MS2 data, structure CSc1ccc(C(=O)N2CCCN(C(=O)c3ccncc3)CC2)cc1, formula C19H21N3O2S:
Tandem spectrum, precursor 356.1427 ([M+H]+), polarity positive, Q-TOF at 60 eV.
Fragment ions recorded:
151.022 = 100.0, 123.027 = 45.3, 80.050 = 28.9, 79.054 = 25.0, 79.042 = 17.3, 77.039 = 10.8, 137.006 = 9.9, 135.999 = 6.3, 153.018 = 6.3, 135.055 = 5.6, 106.029 = 5.6, 108.003 = 4.7
